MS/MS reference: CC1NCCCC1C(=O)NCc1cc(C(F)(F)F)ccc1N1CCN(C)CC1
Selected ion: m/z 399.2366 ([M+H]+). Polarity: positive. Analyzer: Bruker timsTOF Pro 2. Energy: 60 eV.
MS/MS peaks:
98.0974,0.48 "C6H12N+"
117.0583,0.09
126.0922,0.11 "C7H12NO+"
144.0814,0.16
145.0889,0.24
159.0427,0.12 "C8H6F3+"
166.0472,0.57
186.0537,0.52 "C9H7F3N+"
194.0780,0.16 "C11H10F2N+"
198.0532,0.21 "C10H7F3N+"
199.0609,0.28
200.0682,0.08 "C10H9F3N+"
214.0846,1.00 "C11H11F3N+"
227.0796,0.08 "C11H10F3N2+"
241.0962,0.11 "C12H12F3N2+"
242.1031,0.53 "C12H13F3N2+"
Ion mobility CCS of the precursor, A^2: 191.6
